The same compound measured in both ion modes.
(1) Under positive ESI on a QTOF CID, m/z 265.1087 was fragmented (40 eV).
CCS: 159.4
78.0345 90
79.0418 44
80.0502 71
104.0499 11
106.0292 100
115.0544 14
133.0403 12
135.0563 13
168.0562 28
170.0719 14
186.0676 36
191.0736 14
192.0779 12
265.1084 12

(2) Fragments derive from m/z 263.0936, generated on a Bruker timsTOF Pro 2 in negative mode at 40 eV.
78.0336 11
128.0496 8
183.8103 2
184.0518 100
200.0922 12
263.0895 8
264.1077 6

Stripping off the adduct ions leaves 264.1014 from 265.1087 as [M+H]+; 264.1009 from 263.0936 as [M-H]-.
1. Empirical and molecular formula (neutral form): C15H12N4O
2. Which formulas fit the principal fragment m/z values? from the [M+H]+ precursor, 186.0676 C10H8N3O+; 106.0292 C6H4NO+; 80.0502 C5H6N+; 79.0418 C5H5N+; 78.0345 C5H4N+
3. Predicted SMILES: O=C(Nc1c[nH]nc1-c1ccccc1)c1cccnc1
